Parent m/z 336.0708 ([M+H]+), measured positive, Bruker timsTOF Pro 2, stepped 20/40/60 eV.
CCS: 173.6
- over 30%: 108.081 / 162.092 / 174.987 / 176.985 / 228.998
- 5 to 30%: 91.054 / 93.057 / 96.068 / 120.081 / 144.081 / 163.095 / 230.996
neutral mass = 335.0633
precursor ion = C15H19BrN3O+
fragments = 228.998 C8H10BrN2O+; 174.987 C5H8BrN2+; 162.092 C10H12NO+; 120.081 C8H10N+; 108.081 C7H10N+
formula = C15H18BrN3O
rdbe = 8
groups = amide, benzene ring, pyrazole, aryl bromide
smiles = C(CC(=O)Nc1ccc(C)cc1)n1nc(C)c(Br)c1C
